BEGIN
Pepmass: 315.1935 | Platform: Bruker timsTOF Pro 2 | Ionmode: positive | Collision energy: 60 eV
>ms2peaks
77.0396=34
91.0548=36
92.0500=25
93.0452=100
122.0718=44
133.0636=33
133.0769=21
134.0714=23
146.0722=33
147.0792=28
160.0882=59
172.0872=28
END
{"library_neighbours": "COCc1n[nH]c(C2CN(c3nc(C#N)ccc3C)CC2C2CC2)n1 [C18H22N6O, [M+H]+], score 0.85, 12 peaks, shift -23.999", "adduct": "[M+H]+", "formula": "C16H22N6O", "smiles": "COCc1n[nH]c(C2CN(c3nccnc3C)CC2C2CC2)n1"}
